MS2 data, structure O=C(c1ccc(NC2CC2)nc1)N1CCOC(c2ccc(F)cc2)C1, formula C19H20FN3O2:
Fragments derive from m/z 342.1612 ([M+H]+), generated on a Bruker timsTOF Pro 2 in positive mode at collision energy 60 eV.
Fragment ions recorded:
abundant (over 30%) at m/z 78.0342 [C5H4N+], 94.0654, 119.0610, 121.0402 [C6H5N2O+], 133.0771, 134.0846, 147.0563, 163.0875.
